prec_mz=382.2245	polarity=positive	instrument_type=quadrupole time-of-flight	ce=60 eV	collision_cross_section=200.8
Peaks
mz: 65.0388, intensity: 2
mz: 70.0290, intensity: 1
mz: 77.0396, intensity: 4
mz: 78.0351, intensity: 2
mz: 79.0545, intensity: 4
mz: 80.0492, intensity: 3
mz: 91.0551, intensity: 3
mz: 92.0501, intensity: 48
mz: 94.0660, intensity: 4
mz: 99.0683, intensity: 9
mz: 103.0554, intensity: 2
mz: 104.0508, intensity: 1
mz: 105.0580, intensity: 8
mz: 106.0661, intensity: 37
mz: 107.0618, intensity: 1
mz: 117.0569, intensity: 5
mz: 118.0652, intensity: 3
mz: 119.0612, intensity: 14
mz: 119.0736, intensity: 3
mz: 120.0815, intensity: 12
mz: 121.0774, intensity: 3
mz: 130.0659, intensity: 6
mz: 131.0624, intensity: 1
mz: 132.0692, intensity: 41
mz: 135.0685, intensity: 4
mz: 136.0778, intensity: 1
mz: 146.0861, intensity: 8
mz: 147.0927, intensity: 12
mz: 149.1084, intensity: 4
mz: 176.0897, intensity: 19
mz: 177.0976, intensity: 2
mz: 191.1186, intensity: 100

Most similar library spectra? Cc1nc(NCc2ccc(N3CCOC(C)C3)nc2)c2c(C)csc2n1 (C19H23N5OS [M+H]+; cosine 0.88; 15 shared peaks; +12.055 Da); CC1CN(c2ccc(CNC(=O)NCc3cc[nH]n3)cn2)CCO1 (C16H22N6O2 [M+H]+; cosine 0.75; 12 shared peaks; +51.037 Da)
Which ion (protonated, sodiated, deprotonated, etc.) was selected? [M+H]+
Q: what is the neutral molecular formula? C21H27N5O2
Formula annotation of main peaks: 191.1186 C11H15N2O+; 147.0927 C9H11N2+; 132.0692 C8H8N2+; 119.0612 C7H7N2+; 92.0501 C6H6N+
Structure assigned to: 1-cyclopropyl-3-{[6-(2-methylmorpholin-4-yl)pyridin-3-yl]methyl}-1-[(pyridin-2-yl)methyl]urea
Please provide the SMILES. CC1CN(c2ccc(CNC(=O)N(Cc3ccccn3)C3CC3)cn2)CCO1
